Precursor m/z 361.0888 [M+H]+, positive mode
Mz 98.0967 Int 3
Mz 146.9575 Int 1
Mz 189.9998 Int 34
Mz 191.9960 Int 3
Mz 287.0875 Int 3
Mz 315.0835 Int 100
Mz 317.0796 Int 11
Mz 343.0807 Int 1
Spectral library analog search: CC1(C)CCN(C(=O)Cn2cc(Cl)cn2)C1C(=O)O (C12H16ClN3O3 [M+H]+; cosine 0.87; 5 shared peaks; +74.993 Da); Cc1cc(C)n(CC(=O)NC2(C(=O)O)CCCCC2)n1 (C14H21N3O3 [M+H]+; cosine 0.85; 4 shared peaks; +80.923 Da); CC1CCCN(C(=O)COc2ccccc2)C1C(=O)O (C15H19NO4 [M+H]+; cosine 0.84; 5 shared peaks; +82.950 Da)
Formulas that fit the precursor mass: C14H20N2O5S2 (+0.4 ppm), C17H19F3OS2 (-3.9 ppm), C11H18F6O4S (-4.1 ppm), C21H19Cl2F (-9.1 ppm); 133 CHNOPSFCl formulas within 10 ppm
What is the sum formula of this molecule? C14H20N2O5S2
Which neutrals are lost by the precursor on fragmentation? CH2O2 (formic acid (or H2O + CO)) to 315.0835
Give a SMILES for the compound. CN(CC(=O)NC1(C(=O)O)CCCCC1)S(=O)(=O)c1cccs1
What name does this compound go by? 1-[2-(N-methylthiophene-2-sulfonamido)acetamido]cyclohexane-1-carboxylic acid
MS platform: Bruker timsTOF Pro 2
Which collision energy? 20 eV
CCS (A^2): 176.2
